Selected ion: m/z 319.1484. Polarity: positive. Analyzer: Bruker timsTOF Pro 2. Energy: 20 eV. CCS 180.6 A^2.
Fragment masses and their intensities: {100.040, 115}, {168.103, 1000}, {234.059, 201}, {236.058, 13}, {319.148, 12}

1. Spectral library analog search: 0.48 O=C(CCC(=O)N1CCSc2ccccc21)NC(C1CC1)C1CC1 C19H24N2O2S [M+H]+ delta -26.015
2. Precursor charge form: [M+H]+
3. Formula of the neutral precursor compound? C17H22N2O2S
4. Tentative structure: O=C(CCC(=O)N1CCSc2ccccc21)NCC1CCC1
